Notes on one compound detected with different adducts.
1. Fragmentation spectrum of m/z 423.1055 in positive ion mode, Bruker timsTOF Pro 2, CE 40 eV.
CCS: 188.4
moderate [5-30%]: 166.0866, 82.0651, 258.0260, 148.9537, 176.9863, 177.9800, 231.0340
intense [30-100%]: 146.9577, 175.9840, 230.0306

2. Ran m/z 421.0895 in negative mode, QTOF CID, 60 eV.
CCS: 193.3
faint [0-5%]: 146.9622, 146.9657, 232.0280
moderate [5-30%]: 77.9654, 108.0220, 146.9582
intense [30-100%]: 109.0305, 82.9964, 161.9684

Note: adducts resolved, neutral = 422.0982 from 423.1055 as [M+H]+, 422.0968 from 421.0895 as [M-H]-.
Neutral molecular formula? C19H22N2O5S2. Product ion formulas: from the [M-H]- precursor, 161.9684 C4H4NO2S2-, 109.0305 C6H5O2-, 108.0220 C6H4O2-, 82.9964 C4H3S-, 77.9654 NO2S-. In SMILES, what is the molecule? O=C(NCC1COc2ccccc2O1)C1CCN(S(=O)(=O)c2cccs2)CC1.
